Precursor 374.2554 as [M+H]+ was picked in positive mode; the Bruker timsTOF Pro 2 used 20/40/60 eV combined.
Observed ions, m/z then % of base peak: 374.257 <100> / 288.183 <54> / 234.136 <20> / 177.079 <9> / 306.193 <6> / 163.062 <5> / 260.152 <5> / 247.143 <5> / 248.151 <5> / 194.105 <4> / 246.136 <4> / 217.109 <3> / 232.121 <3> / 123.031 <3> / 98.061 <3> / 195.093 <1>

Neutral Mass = 373.2478
Precursor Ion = C20H32N5O2+
Fragments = 306.193 C15H24N5O2+, 288.183 C15H22N5O+, 260.152 C13H18N5O+, 248.151 C12H18N5O+, 234.136 C11H16N5O+, 194.105 C8H12N5O+, 177.079 C8H9N4O+, 163.062 C7H7N4O+
Formula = C20H31N5O2
Rdbe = 8
Groups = amide; piperidine; pyrrolidine
Smiles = C=CCn1c(C(=O)N2CCCC2)nnc1N1CCC(OC2CCCC2)CC1
